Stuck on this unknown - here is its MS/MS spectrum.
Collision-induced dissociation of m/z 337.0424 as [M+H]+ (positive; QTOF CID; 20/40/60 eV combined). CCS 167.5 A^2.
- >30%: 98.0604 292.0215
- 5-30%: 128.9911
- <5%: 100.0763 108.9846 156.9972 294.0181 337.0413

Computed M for [M+H]+: 337.0424 - 1.0073 = 336.0351
A 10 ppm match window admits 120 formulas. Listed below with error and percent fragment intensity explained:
C13H12N4O3S2 +0.1 ppm, 99%
C10H8ClF3N6O2 +0.6 ppm, 99%
C12H14ClFN2O4S +1.3 ppm, 99%
C10H13N2O9P -2.2 ppm, 99%
C11H13ClN2O8 -2.7 ppm, 99%
Fragment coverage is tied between C12H14ClFN2O4S and C13H12N4O3S2; the assignment is C12H14ClFN2O4S (+1.3 ppm, RDBE 6).
Given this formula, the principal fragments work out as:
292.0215 C11H12ClFNO3S+, loss of formamide (or NH3 + CO) (CH3NO)
100.0763 C5H10NO+, loss of C7H5ClFNO3S
98.0604 C5H8NO+, loss of C7H7ClFNO3S
Substructure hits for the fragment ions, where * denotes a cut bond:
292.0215 *C1C(C)OCCN1S(=O)(=O)c1ccc(F)c(Cl)c1
100.0763 *C1C(C)OCCN1*
98.0604 *C1C(C)OCCN1*
Conclusion: (2R,3S)-4-(3-chloro-4-fluorobenzenesulfonyl)-2-methylmorpholine-3-carboxamide, C12H14ClFN2O4S, CC1OCCN(S(=O)(=O)c2ccc(F)c(Cl)c2)C1C(N)=O.
